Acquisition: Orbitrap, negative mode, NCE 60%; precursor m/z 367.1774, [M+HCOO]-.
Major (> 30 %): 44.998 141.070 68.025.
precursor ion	C20H23N4O3-
fragments	68.025 C2H2N3-
formula	C19H22N4O
smiles	CC(C)C(Cn1ccnn1)NC(=O)Cc1cccc2ccccc12
